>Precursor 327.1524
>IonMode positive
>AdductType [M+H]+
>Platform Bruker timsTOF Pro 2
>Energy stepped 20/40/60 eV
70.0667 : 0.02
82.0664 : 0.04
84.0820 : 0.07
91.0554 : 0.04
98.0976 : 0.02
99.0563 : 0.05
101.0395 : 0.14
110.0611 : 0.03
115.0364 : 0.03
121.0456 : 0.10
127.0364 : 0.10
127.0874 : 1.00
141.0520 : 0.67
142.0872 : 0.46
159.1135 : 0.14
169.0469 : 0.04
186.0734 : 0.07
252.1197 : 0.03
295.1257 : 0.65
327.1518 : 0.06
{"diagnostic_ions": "84.0820 = tetrahydropyridinium (piperidine type)", "formula": "C16H20F2N2O3", "rdbe": "7", "groups": "amide; methoxy; carbamate; benzene ring; piperidine; aryl fluoride", "smiles": "COC(=O)N1CCC(NC(=O)CCc2cccc(F)c2F)CC1", "name": "methyl 4-[3-(2,3-difluorophenyl)propanamido]piperidine-1-carboxylate"}
